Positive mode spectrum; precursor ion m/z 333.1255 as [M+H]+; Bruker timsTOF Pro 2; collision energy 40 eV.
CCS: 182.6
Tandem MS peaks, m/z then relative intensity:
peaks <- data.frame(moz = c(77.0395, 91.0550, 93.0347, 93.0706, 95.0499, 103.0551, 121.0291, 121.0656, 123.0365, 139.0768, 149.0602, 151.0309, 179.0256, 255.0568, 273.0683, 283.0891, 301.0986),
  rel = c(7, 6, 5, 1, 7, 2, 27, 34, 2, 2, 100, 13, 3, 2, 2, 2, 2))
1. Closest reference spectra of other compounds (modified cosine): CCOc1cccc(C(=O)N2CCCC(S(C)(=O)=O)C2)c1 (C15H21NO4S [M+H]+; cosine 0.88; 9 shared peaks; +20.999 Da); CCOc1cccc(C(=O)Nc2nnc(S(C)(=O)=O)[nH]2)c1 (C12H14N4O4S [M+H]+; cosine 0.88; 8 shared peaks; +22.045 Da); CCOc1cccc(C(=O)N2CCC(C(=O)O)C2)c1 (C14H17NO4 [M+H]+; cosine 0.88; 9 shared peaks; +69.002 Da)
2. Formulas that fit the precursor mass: C9H19ClF2N6O3 (+2.1 ppm), C17H17FN2O4 (+3.0 ppm), C11H26Cl2N4OS (-6.7 ppm), C12H26ClFN2OS2 (+7.0 ppm); 74 CHNOPSFCl formulas within 10 ppm
3. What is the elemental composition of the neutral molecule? C17H17FN2O4
4. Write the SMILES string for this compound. c1(OCC)cccc(C(=O)Nc2ccc(F)c(NC(=O)OC)c2)c1
